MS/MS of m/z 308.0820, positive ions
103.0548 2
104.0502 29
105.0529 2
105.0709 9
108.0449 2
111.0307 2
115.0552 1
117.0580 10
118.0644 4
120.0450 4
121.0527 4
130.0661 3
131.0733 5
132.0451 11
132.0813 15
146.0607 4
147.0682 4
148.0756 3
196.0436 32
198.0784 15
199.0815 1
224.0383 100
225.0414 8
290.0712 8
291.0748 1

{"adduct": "[M+H]+", "candidate_formulas": "C10H20Cl2FNO4 (-2.0 ppm), C12H13N5O3S (+2.6 ppm), C8H12F2N7O2P (-3.6 ppm), C11H15ClF5NO (-4.9 ppm); 58 CHNOPSFCl formulas within 10 ppm", "formula": "C12H13N5O3S", "fragments": "290.0712 C12H12N5O2S+; 224.0383 C10H10NO3S+; 198.0784 C10H8N5+; 196.0436 C9H10NO2S+; 132.0813 C9H10N+; 132.0451 C8H6NO+; 117.0580 C8H7N+; 104.0502 C7H6N+", "smiles": "O=C(Nc1nnc[nH]1)c1cccc(N2CCCS2(=O)=O)c1", "instrument": "Bruker timsTOF Pro 2", "collision_energy": "40 eV", "ccs": "171.7"}
